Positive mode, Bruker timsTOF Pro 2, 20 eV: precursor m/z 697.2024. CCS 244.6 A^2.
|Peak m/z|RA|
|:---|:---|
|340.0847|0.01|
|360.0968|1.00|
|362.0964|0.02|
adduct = [2M+Na]+
neutral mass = 337.1060
formula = C16H17F2N3OS
